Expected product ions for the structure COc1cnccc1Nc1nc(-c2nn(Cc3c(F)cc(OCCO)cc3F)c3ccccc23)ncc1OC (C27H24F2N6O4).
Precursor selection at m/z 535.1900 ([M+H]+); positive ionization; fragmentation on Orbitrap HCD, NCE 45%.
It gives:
143.0302 100 C7H5F2O+
187.0566 24 C9H9F2O2+
81.0696 7
294.1243 3
